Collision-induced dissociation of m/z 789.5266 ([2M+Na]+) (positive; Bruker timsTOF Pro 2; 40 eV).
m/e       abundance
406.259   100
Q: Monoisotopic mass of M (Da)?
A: 383.2685
Q: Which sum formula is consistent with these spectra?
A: C22H33N5O
Q: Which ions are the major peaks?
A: 406.259 C22H33N5NaO+
